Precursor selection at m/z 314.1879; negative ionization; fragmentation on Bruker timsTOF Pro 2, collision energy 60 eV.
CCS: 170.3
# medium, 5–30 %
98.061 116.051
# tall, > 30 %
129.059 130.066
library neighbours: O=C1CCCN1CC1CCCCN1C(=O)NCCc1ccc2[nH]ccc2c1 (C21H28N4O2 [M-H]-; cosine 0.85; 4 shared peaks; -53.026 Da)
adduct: [M-H]-
candidate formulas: C11H25N9S (-0.6 ppm), C13H28F3N3S (-1.4 ppm), C18H25N3O2 (+1.6 ppm), C16H30NO3P (-3.7 ppm), C17H30ClNO2 (-4.2 ppm); 18 CHNOPSFCl formulas within 10 ppm
formula: C18H25N3O2
fragments: 130.066 C9H8N-; 129.059 C9H7N-; 98.061 C5H8NO-
rdbe: 8
smiles: CN(C)C(=O)CC1(O)CCCN(Cc2cccc3[nH]ccc23)C1
name: 2-{3-hydroxy-1-[(1H-indol-4-yl)methyl]piperidin-3-yl}-N,N-dimethylacetamide
